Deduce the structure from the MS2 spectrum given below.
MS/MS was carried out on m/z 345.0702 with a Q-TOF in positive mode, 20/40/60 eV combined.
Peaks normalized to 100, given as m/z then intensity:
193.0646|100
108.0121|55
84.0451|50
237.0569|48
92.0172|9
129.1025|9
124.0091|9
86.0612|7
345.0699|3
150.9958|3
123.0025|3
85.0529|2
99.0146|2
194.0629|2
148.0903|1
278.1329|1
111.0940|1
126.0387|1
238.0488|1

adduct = [M+H]+
formula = C12H16N4O4S2
smiles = CN(C)S(=O)(=O)N1CCOCC1c1nc(-c2cccs2)no1
